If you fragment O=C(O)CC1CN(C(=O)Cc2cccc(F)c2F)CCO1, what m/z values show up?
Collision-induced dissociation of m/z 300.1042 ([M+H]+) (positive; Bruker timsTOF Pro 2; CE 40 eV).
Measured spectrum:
146.082: 4 <C6H12NO3+>
128.071: 23 <C6H10NO2+>
127.036: 100 <C7H5F2+>
110.060: 6 <C6H8NO+>
100.077: 4 <C5H10NO+>
86.061: 52 <C4H8NO+>
85.028: 4 <C4H5O2+>
82.065: 5 <C5H8N+>
Ion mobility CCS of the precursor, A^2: 236.2
